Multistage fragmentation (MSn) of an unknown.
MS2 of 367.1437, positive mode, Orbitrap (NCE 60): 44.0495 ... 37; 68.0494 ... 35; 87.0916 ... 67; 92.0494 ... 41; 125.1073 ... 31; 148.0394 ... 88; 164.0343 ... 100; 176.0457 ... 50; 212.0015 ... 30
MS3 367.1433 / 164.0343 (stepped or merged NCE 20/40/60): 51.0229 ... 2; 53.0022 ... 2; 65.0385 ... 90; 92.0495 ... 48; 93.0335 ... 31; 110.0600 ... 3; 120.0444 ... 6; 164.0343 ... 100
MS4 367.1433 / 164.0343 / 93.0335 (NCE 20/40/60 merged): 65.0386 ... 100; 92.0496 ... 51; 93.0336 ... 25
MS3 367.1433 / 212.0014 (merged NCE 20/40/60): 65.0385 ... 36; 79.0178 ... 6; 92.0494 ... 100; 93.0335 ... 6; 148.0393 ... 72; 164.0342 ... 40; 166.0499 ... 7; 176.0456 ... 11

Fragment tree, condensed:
C16H23N4O4S+, minus C8H17N3 gives C8H6NO4S+
What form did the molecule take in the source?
[M+H]+
Give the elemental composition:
C16H22N4O4S
Predicted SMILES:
Cn1c(=O)oc2cc(S(=O)(=O)N3CCC(N4CCNCC4)C3)ccc21
